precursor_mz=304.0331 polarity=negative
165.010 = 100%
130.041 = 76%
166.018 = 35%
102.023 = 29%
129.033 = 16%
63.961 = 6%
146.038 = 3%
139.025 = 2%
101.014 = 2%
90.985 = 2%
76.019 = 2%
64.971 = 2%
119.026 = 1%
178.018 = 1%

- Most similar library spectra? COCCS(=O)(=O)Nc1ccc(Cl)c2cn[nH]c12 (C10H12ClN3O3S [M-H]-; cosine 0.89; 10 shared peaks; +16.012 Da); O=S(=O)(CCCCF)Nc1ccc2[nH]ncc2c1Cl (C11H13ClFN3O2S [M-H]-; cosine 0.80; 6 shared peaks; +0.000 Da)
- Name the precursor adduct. [M-H]-
- Which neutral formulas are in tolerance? C11H13ClFN3O2S (+0.9 ppm), C11H7F4N3O3 (-6.5 ppm), C12H8FN5O2S (+6.9 ppm), C16H13Cl2NO (+9.7 ppm); 60 CHNOPSFCl formulas within 10 ppm
- From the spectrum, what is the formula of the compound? C11H13ClFN3O2S
- Product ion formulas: 166.018 C7H5ClN3-; 130.041 C7H4N3-; 63.961 O2S-
- Please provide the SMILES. O=S(=O)(CCCCF)Nc1ccc(Cl)c2cn[nH]c12
- Can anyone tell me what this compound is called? N-(4-chloro-1H-indazol-7-yl)-4-fluorobutane-1-sulfonamide
- Which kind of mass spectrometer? Bruker timsTOF Pro 2
- Energy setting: 60 eV
- CCS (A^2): 232.8
